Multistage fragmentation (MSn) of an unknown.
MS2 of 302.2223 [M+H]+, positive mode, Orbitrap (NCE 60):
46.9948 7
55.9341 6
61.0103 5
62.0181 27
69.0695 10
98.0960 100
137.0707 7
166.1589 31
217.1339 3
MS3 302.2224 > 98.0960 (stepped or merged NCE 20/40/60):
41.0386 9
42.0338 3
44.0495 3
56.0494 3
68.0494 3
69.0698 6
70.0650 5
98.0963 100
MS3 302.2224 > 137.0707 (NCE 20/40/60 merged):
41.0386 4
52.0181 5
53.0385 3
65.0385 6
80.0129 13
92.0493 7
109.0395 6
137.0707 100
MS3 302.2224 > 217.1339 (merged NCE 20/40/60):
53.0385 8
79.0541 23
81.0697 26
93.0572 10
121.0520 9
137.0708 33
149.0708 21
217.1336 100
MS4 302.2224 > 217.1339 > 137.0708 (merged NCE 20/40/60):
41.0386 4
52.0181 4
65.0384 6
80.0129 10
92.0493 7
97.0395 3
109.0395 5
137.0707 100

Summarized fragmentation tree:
C18H28N3O+ -(C12H16N2O)-> C6H12N+
C18H28N3O+ -(C11H19N)-> C7H9N2O+
C18H28N3O+ -(C5H11N)-> C13H17N2O+ -(C6H8)-> C7H9N2O+
formula: C18H27N3O
smiles: O=c1ccc(C2CC2)nn1CC1CCN(C2CCCC2)CC1
